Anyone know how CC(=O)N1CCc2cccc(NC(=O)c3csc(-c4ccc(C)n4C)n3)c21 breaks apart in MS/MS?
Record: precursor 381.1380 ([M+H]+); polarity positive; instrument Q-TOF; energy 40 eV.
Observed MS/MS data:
133.076/58 <C8H9N2+>
177.049/30 <C9H9N2S+>
185.072/3 <C11H9N2O+>
201.049/11 <C11H9N2S+>
205.043/100 <C10H9N2OS+>
219.059/3
223.054/5
321.117/58 <C18H17N4S+>
339.129/12 <C18H19N4OS+>
CCS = 193.6
